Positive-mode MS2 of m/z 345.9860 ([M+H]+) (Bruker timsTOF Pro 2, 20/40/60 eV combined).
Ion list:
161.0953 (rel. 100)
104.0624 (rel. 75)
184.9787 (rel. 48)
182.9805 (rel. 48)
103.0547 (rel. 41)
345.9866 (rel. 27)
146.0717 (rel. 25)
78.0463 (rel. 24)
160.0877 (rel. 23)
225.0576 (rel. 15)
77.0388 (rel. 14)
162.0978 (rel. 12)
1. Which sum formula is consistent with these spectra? C11H12BrN3O3S
2. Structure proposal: Cc1nc(NS(=O)(=O)c2cc(C)c(Br)cc2C)no1
